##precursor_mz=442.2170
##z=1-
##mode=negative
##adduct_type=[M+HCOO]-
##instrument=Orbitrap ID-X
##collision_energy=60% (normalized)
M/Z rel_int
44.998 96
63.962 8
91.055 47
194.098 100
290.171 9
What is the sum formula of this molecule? C23H31N3OS. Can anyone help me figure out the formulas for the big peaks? 290.171 C16H24N3S-; 194.098 C14H12N-; 91.055 C7H7-. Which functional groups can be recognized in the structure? alcohol, tertiary amine, benzene ring. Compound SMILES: CN(C)C1CCCCC1NC(=S)NC(c1ccccc1)C(O)c1ccccc1.
